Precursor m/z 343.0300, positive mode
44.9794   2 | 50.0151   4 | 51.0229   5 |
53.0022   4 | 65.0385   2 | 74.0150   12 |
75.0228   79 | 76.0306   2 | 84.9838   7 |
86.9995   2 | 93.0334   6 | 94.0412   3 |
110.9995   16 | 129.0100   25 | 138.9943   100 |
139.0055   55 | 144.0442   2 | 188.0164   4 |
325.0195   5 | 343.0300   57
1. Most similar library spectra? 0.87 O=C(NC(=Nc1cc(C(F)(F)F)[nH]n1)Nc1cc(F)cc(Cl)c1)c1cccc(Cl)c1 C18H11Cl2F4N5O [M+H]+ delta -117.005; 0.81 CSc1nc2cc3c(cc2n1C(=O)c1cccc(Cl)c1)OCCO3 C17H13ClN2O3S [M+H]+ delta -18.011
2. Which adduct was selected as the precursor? [M+H]+
3. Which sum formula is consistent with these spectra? C17H11ClN2O2S
4. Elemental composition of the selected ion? C17H12ClN2O2S+
5. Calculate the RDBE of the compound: 13
6. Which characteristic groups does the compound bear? amide; benzene ring; thiazole; aryl chloride
7. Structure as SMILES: O=C(Nc1nc2c(s1)COc1ccccc1-2)c1ccccc1Cl
8. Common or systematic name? 2-chloro-N-(4H-chromeno[4,3-d]thiazol-2-yl)benzamide
9. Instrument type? Orbitrap ID-X, MSn scans merged into one pseudo-MS2
10. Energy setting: merged NCE 20/30/40/60
